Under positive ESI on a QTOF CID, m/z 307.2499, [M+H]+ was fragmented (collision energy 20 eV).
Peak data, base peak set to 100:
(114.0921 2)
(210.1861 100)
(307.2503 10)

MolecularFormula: C17H30N4O. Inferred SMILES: O1CCCC1CN(Cc1nnc(C)n1C)C1CCC(C)CC1.
